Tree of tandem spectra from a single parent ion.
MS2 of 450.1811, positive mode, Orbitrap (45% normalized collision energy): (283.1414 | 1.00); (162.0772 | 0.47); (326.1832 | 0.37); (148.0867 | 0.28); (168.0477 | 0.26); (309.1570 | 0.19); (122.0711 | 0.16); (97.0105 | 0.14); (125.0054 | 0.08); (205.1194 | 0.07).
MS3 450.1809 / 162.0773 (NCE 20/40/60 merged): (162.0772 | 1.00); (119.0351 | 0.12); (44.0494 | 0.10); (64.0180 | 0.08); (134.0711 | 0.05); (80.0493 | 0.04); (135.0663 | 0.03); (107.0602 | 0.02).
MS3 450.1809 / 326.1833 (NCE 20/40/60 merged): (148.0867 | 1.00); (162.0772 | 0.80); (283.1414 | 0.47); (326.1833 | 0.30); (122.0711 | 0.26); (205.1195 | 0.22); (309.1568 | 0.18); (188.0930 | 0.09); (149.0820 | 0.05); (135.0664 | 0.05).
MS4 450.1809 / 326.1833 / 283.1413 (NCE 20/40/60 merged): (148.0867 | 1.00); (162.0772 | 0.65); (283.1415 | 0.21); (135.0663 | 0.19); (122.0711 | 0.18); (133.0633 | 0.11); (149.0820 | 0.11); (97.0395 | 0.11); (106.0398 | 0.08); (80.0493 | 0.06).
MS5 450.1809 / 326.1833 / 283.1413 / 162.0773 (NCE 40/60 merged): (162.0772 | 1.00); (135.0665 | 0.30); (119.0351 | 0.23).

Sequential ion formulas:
C21H24N9OS+, minus C14H16N4OS gives C7H8N5+
C21H24N9OS+, minus C6H4OS gives C15H20N9+, minus C2H5N gives C13H15N8+, minus C6H7N3 gives C7H8N5+
{"adduct": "[M+H]+", "formula": "C21H23N9OS", "smiles": "O=C(Cc1cccs1)NCCn1ncc2c(N3CCN(c4ncccn4)CC3)ncnc21"}
